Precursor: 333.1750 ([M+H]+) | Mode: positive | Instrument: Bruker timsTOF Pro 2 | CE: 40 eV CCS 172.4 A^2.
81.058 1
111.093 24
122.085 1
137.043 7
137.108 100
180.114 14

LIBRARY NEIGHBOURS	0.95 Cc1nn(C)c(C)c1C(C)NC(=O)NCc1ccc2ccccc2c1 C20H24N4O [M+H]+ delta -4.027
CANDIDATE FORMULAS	C13H27ClF2N2O3 (-0.3 ppm), C17H24N4OS (+1.9 ppm), C13H24N4O6 (-5.6 ppm), C14H20N8O2 (-9.6 ppm); 35 CHNOPSFCl formulas within 10 ppm
FORMULA	C17H24N4OS
FRAGMENTS	180.114 C9H14N3O+; 137.108 C8H13N2+; 111.093 C6H11N2+
RDBE	8
SMILES	CSc1ccc(CNC(=O)NC(C)c2c(C)nn(C)c2C)cc1
